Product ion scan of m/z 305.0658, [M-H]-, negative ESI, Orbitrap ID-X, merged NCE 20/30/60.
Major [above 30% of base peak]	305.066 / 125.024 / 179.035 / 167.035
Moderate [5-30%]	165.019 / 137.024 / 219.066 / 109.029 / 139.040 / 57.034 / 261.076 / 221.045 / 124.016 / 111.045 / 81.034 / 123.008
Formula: C15H14O7
Smiles: Oc1cc(O)c2c(c1)OC(c1cc(O)c(O)c(O)c1)C(O)C2
Name: (-)-Epigallocatechin
